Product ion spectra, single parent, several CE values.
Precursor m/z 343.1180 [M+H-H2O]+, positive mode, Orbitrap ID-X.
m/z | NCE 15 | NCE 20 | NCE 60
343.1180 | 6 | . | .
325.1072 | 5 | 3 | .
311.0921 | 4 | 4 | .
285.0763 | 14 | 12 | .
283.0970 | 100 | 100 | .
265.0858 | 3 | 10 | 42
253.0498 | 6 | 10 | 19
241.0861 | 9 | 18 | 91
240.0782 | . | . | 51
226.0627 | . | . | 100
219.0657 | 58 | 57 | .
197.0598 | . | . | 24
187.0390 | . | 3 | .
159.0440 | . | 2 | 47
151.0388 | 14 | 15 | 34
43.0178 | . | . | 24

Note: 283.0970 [C17H15O4+] is the top peak at low CE, replaced by 226.0627 [C14H10O3+] once the energy is high.
MolecularFormula: C19H20O7. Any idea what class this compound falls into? Organoheterocyclic compounds / Benzofurans. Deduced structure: COC(=O)C1C(CC(C)=O)C=CC(O)C12Oc1cc(C)cc(O)c1C2=O.
